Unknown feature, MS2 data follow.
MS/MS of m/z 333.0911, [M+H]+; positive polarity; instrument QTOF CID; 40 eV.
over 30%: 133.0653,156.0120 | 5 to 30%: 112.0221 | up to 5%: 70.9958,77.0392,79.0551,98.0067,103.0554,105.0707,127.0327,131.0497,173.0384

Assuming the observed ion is [M+H]+, M is 333.0911 - 1.0073 = 332.0838 Da.
Note: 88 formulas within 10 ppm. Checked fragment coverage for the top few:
C9H16N8O2S2 +0.2 ppm, 100%
C13H17FN2O5S -1.2 ppm, 100%
C14H10F2N6O2 +1.5 ppm, 100%
C11H11F3N6O3 -2.0 ppm, 100%
C16H16N2O4S +2.2 ppm, 98%
The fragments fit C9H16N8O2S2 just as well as C16H16N2O4S, but the true formula is C16H16N2O4S (+2.2 ppm, RDBE 10).
Can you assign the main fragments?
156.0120 C6H6NO2S+, loss of C10H11NO2
133.0653 C9H9O+, loss of C7H8N2O3S
112.0221 C5H6NS+, loss of C11H11NO4
105.0707 C8H9+, loss of C8H8N2O4S
Observed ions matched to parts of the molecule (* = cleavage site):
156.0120 *Cc1nc(CC(=O)O)cs1
133.0653 *Cc1ccc2c(c1)CCO2
112.0221 *Cc1csc(C*)n1
Best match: O=C(O)Cc1csc(CNC(=O)Cc2ccc3c(c2)CCO3)n1 [C16H16N2O4S]
